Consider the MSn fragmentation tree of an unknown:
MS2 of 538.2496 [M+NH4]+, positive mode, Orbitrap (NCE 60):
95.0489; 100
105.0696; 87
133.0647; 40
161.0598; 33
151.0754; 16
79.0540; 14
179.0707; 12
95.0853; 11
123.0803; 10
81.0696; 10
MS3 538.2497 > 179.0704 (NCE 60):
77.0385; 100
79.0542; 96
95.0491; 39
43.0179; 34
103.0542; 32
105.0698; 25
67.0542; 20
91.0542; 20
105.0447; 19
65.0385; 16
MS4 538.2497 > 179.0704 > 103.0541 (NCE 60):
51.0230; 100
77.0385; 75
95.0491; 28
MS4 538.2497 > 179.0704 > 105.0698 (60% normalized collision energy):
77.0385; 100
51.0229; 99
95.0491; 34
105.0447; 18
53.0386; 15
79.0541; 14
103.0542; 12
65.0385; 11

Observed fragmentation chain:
C23H40NO13+ -(C13H29NO10)-> C10H11O3+ -(C2H4O3)-> C8H7+
C23H40NO13+ -(C13H29NO10)-> C10H11O3+ -(C2H2O3)-> C8H9+
1. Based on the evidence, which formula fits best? C23H36O13
2. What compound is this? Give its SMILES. CC(=O)OCC1(O)C(O)CC2C(COC3OC(CO)C(O)C(O)C3O)=COC(OC(=O)CC(C)C)C21
